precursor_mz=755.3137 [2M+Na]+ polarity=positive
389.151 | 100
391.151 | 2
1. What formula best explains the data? C18H26N2O4S
2. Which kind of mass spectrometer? Bruker timsTOF Pro 2
3. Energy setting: 40 eV
4. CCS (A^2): 268.9
